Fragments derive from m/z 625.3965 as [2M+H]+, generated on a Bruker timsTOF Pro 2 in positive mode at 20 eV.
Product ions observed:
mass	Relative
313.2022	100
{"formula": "C18H24N4O", "fragments": "313.2022 C18H25N4O+"}
